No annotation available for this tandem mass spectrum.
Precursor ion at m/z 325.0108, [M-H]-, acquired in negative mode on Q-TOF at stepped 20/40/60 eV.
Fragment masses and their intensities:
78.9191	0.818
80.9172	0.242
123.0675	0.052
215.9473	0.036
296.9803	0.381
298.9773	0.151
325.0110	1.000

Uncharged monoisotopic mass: 326.0179. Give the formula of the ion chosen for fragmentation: C12H11BrFN4O-. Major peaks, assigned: 296.9803 C10H7BrFN4O-; 123.0675 C5H7N4-; 78.9191 Br-. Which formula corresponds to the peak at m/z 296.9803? C10H7BrFN4O-. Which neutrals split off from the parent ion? C2H4 (ethylene) to 296.9803. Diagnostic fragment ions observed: 78.9191 = bromide. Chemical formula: C12H12BrFN4O. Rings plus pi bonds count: 8. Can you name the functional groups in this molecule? amide; benzene ring; aryl fluoride; aryl bromide. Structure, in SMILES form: CCn1cnnc1CNC(=O)c1cc(F)cc(Br)c1.
